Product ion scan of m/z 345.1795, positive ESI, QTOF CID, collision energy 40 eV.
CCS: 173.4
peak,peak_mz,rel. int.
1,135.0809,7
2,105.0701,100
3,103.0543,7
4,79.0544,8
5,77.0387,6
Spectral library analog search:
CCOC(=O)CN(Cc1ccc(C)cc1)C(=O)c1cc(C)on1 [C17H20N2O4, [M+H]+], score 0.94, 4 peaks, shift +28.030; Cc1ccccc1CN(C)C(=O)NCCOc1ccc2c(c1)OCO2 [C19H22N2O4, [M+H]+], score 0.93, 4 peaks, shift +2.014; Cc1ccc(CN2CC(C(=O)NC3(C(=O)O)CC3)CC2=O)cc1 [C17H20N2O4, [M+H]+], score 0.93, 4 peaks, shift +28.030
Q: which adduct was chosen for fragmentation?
[M+H]+
Possible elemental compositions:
C17H23F3N2O2 (+3.1 ppm), C22H23F3 (-8.6 ppm), C16H31ClF2OS (-8.7 ppm); 49 CHNOPSFCl formulas within 10 ppm
Formula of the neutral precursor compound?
C17H23F3N2O2
Annotated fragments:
135.0809 C9H11O+; 105.0701 C8H9+; 103.0543 C8H7+; 79.0544 C6H7+; 77.0387 C6H5+
Groups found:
amide; methoxy; tertiary amine; benzene ring; piperidine; trifluoromethyl
Annotated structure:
COCc1cccc(CN2CC(NC(C)=O)CCC2C(F)(F)F)c1
